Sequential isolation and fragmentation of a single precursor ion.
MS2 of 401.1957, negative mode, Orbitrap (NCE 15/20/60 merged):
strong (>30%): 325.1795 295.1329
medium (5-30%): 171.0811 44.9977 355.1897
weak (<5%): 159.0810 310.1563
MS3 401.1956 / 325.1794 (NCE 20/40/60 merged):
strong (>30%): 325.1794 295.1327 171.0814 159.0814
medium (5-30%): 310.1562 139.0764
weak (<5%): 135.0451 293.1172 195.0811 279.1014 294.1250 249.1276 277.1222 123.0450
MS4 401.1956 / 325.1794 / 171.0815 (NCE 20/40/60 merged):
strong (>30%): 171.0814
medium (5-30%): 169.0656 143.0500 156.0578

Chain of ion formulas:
C23H29O6-, minus C2H4O3 gives C21H25O3-, minus C9H14O2 gives C12H11O-
ADDUCT: [M+HCOO]-
FORMULA: C22H28O4
NAME: vamorolone
SMILES: C12=CCC3(C)C(CC(C)C3(O)C(=O)CO)C1CCC1=CC(=O)C=CC12C
